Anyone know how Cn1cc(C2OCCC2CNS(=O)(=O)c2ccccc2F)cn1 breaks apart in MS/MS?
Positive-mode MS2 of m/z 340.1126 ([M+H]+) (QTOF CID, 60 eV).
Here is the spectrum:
mz_values = [74.016,75.024,83.050,93.058,94.066,95.030,95.063,107.061,111.025,121.077,122.084,123.036,123.093,135.092,153.103,158.992]
intensity_values = [5.4,13.7,3.2,3.1,6.4,100.0,6.2,3.2,7.2,8.2,5.6,12.9,3.4,3.0,3.5,18.7]
Ion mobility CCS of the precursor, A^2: 174.5
